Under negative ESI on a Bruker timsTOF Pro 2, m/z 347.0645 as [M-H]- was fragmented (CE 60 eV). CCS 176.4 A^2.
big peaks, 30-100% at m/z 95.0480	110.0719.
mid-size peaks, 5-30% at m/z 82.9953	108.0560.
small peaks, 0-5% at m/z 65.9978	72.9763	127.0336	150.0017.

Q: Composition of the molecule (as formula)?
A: C15H16N4O2S2
Q: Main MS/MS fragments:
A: 110.0719 C5H8N3-, 108.0560 C5H6N3-, 82.9953 C4H3S-
Q: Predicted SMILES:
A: Cc1cc(NC(=O)CSCc2cc(-c3cccs3)on2)n(C)n1
